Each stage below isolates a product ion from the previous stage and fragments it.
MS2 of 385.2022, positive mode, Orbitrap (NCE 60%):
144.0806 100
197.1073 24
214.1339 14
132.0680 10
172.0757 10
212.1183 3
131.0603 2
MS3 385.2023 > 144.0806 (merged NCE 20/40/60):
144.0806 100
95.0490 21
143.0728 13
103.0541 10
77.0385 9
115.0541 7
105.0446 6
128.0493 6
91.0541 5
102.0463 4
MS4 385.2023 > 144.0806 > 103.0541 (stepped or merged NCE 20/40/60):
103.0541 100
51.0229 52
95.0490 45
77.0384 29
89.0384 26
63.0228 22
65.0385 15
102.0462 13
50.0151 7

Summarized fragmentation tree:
C24H25N4O+ -(C14H15N3O)-> C10H10N+ -(C2H3N)-> C8H7+
{"adduct": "[M+H]+", "formula": "C24H24N4O", "smiles": "Cn1cc(CC(=O)N2CCC(c3ccc4cccnc4n3)CC2)c2ccccc21", "name": "2-(1-methyl-1H-indol-3-yl)-1-[4-(1,8-naphthyridin-2-yl)piperidin-1-yl]ethan-1-one"}
